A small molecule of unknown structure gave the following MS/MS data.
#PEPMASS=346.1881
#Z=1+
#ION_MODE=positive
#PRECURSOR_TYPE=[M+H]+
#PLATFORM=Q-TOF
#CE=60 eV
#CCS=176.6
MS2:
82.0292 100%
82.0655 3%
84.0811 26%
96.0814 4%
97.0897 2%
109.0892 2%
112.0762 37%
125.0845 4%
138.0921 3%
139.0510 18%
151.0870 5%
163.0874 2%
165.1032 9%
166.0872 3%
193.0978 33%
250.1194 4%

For [M+H]+ the neutral molecule weighs 346.1881 - 1.0073 = 345.1808.
With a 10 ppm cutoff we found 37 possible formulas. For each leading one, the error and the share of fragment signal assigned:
C14H24FN5O4 -1.2 ppm, 100%
C17H23N5O3 +2.1 ppm, 100%
C12H24ClN9O +4.6 ppm, 100%
Rather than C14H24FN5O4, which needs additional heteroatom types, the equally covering C17H23N5O3 is selected (+2.1 ppm, RDBE 9).
With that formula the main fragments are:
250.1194 C12H16N3O3+, loss of C5H8N2
139.0510 C6H7N2O2+, loss of C11H17N3O
112.0762 C6H10NO+, loss of C11H14N4O2
96.0814 C6H10N+, loss of C11H14N4O3
84.0811 C5H10N+, loss of C12H14N4O3
82.0655 C5H8N+, loss of C12H16N4O3
82.0292 C4H4NO+, loss of C13H20N4O2
Portions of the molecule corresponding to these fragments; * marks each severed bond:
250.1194 *CC1CCCN1C(=O)Cn1ccc(=O)n(C)c1=O
139.0510 *Cn1ccc(=O)n(C)c1=O
84.0811 *CC1CCCN1*
82.0655 *CC1CCCN1*
Pretty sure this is Cc1cc(C)n(CC2CCCN2C(=O)Cn2ccc(=O)n(C)c2=O)n1 - formula checks out as C17H23N5O3.
